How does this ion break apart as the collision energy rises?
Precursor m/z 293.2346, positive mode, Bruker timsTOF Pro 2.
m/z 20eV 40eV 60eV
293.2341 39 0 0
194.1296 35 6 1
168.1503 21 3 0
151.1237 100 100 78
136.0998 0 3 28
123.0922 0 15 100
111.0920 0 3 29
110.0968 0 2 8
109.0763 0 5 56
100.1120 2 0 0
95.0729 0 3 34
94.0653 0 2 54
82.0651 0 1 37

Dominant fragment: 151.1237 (C9H15N2+) at low energy, 123.0922 (C7H11N2+) at high energy.
What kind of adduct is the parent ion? [M+H]+. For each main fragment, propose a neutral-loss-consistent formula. 194.1296 C10H16N3O+; 168.1503 C9H18N3+; 151.1237 C9H15N2+; 136.0998 C8H12N2+; 123.0922 C7H11N2+; 111.0920 C6H11N2+; 109.0763 C6H9N2+; 95.0729 C6H9N+. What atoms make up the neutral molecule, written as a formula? C16H28N4O. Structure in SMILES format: Cn1nc(C)c(CC(C)NC(=O)NC2CCCC2C)c1C.
